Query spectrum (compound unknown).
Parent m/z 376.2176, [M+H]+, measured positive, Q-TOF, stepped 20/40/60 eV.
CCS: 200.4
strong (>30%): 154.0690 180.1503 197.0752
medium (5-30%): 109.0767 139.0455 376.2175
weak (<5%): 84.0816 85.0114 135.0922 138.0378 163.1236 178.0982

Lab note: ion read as [M+H]+, so M = 376.2176 - 1.0073 = 375.2103 Da.
40 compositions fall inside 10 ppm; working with C19H29N5OS (+2.8 ppm; RDBE 8).
Fragment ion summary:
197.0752 C9H13N2OS+, loss of C10H17N3
180.1503 C10H18N3+, loss of C9H12N2OS
178.0982 C9H12N3O+, loss of C10H18N2S
163.1236 C10H15N2+, loss of C9H15N3OS
154.0690 C8H12NS+, loss of C11H18N4O
139.0455 C7H9NS+, loss of C12H21N4O
138.0378 C7H8NS+, loss of C12H22N4O
109.0767 C6H9N2+, loss of C13H21N3OS
Structure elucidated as CCn1cc(C2CCN(C(=O)NCCc3csc(C(C)C)n3)CC2)cn1; its formula is C19H29N5OS.
Isomers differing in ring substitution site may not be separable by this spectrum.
